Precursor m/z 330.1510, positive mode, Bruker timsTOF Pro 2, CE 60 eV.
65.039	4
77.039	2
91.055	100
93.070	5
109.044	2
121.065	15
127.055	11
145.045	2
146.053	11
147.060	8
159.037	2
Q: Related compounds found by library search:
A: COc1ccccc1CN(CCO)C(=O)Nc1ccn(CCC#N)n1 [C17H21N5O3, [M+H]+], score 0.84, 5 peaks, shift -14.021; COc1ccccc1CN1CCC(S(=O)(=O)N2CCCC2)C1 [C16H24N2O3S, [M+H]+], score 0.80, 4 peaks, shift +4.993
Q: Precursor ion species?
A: [M+H]+
Q: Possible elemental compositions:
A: C11H27N3O4S2 (-1.7 ppm), C13H28ClNO4S (+2.9 ppm), C19H20FNO3 (+3.0 ppm); 43 CHNOPSFCl formulas within 10 ppm
Q: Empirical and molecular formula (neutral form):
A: C19H20FNO3
Q: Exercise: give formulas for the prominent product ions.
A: 147.060 C10H8F+, 146.053 C10H7F+, 127.055 C10H7+, 121.065 C8H9O+, 93.070 C7H9+, 91.055 C7H7+, 65.039 C5H5+
Q: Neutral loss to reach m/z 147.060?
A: C9H13NO3
Q: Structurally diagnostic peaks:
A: 91.055 = benzyl/tropylium, 77.039 = phenyl
Q: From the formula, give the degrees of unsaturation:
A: 10
Q: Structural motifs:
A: amide, alcohol, methoxy, benzene ring, pyrrolidine, aryl fluoride
Q: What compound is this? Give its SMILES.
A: COc1ccccc1CC(=O)N1CC(O)CC1c1ccc(F)cc1
